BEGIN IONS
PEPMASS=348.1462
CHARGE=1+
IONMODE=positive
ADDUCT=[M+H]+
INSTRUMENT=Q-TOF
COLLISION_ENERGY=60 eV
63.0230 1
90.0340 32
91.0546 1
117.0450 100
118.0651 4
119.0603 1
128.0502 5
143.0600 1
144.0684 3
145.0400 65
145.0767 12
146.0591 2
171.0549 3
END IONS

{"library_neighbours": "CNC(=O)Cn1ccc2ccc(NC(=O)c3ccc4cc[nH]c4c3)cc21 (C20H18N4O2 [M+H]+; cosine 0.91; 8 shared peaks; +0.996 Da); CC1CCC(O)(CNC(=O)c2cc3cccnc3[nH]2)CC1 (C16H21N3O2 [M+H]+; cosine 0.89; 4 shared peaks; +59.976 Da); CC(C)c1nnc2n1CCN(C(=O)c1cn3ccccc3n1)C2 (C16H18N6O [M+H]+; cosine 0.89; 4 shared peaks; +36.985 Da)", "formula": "C19H17N5O2", "fragments": "171.0549 C10H7N2O+, 145.0767 C9H9N2+, 145.0400 C8H5N2O+, 128.0502 C9H6N+, 118.0651 C8H8N+, 117.0450 C7H5N2+", "rdbe": "14", "smiles": "CNC(=O)Cn1ccc2ccc(NC(=O)c3cccc4[nH]ncc34)cc21", "name": "N-{1-[(methylcarbamoyl)methyl]-1H-indol-6-yl}-1H-indazole-4-carboxamide"}
